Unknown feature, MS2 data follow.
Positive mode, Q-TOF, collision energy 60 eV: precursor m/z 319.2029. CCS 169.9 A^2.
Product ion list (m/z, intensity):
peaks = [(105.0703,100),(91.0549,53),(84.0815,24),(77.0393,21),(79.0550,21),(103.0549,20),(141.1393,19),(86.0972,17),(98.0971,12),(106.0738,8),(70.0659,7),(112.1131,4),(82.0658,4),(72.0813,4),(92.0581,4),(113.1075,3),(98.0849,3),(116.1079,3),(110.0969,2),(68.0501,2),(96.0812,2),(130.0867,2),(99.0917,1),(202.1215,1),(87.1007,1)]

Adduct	[M+H]+
Formula	C18H26N2O3
Smiles	CCC(C(=O)O)N1CCCN(C(=O)CCc2ccccc2)CC1
